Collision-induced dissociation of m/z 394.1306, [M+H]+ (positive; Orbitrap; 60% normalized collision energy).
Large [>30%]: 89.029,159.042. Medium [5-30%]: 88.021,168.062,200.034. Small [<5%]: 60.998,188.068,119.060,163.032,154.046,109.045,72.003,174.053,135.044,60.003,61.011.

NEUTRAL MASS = 393.1235
FORMULA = C18H18F3N5S
FRAGMENTS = 188.068 C9H9F3N+; 168.062 C9H8F2N+; 159.042 C8H6F3+; 89.029 C3H7NS+; 88.021 C3H6NS+
SMILES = FC(F)(F)c1ccccc1CNCCCSc1nnnn1-c1ccccc1
